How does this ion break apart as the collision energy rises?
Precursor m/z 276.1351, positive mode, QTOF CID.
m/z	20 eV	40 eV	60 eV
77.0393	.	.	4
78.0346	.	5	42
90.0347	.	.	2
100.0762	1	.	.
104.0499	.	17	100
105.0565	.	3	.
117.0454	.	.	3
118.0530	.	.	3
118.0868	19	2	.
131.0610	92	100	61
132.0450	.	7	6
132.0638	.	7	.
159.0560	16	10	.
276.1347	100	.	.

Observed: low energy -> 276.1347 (C14H18N3O3+) base peak; high energy -> 104.0499 (C7H6N+) base peak.
Which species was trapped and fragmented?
[M+H]+
Can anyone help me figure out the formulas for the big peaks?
159.0560 C9H7N2O+, 131.0610 C8H7N2+, 118.0868 C5H12NO2+, 104.0499 C7H6N+, 78.0346 C5H4N+
Identify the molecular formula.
C14H17N3O3
Structural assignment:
O=C(Cc1cnn2ccccc12)N1CCOC(CO)C1
